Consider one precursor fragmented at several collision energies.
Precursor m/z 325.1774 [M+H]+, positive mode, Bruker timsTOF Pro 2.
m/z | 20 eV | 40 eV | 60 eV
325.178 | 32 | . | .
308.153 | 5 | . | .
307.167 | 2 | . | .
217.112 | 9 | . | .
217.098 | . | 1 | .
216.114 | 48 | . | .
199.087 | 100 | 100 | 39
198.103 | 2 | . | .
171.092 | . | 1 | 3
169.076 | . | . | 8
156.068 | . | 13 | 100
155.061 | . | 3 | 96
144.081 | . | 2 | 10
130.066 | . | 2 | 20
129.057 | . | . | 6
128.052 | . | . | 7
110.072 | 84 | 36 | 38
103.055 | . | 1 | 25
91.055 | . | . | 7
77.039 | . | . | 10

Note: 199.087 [C12H11N2O+] is the top peak at low CE, replaced by 156.068 [C10H8N2+] once the energy is high.
- Which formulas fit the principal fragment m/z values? 216.114 C12H14N3O+, 199.087 C12H11N2O+, 156.068 C10H8N2+, 155.061 C10H7N2+, 110.072 C5H8N3+
- From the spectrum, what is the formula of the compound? C17H20N6O
- Structural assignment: Cc1ccc(-n2nc(C(=O)NC(C)c3ncn(C)n3)cc2C)cc1
